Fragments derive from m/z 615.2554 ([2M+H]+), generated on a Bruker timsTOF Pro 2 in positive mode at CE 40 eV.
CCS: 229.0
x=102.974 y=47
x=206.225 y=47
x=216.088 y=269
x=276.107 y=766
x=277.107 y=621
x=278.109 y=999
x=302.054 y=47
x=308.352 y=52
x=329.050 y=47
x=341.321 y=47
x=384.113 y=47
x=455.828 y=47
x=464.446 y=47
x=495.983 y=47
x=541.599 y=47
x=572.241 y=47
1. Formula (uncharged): C16H21NO3S
2. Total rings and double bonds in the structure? 7
3. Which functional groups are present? amide, methoxy, benzene ring, thiophene
4. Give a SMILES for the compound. c12ccccc1c(CC(=O)N(CC)CC(OC)OC)cs2
